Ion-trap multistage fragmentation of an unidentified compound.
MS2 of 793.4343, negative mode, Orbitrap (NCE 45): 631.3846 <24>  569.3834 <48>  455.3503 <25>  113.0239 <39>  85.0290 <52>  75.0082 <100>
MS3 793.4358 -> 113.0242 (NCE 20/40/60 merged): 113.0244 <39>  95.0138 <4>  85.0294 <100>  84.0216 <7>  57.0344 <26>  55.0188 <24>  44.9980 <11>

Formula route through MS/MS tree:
C42H65O14- -(C37H60O11)-> C5H5O3-
ADDUCT: [M-H]-
FORMULA: C42H66O14
NP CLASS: Terpenoids / Triterpenoids
SMILES: C1CC2(C)C(=CCC3C4(C)CCC(OC5OC(C(=O)O)C(O)C(O)C5O)C(C)(C)C4CCC32C)C2CC(C)(C)CCC12C(=O)OC1OC(CO)C(O)C(O)C1O
NAME: Wedelin
